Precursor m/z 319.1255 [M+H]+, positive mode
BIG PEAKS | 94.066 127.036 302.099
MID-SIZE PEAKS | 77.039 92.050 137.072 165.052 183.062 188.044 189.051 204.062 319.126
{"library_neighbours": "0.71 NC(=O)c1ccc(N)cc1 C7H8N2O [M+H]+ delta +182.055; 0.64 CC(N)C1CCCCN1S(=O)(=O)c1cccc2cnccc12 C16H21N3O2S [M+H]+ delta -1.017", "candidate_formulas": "C17H16F2N2O2 (+0.8 ppm), C14H20ClF5 (+2.7 ppm), C20H15FN2O (+4.3 ppm), C10H22O11 (+6.3 ppm), C10H21F2N2O5P (+8.2 ppm); 58 CHNOPSFCl formulas within 10 ppm", "formula": "C17H16F2N2O2", "neutral_losses": "H3N (ammonia) to 302.099", "groups": "amide; benzene ring; aryl fluoride", "smiles": "NC(=O)c1cccc(NC(=O)CCCc2ccc(F)c(F)c2)c1", "instrument": "Bruker timsTOF Pro 2", "collision_energy": "stepped 20/40/60 eV", "ccs": "165.0"}
